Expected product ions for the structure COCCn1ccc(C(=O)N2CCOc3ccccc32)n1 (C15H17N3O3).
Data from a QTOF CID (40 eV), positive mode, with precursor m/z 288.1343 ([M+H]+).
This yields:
153.066	100	C7H9N2O2+
121.040	5	C6H5N2O+
109.040	4	C5H5N2O+
95.025	53	C4H3N2O+
93.046	4	C5H5N2+
